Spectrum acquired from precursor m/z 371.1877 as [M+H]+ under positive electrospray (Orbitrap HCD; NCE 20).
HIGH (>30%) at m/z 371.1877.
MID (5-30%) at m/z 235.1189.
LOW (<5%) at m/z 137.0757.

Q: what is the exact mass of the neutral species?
370.1805
Which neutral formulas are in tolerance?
C20H23FN4O2 (-0.2 ppm), C12H25ClF2N8O (-1.0 ppm), C17H32F2O2S2 (-2.0 ppm), C13H23FN10S (-2.1 ppm), C18H28FN2O3P (-4.7 ppm); 32 CHNOPSFCl formulas within 5 ppm
Elemental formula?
C20H23FN4O2
Q: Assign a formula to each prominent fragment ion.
235.1189 C11H15N4O2+
Structural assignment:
Cc1nc2c(c(C)c1CC(=O)NC(C)(C)c1ccc(F)cc1)c(=O)[nH]n2C
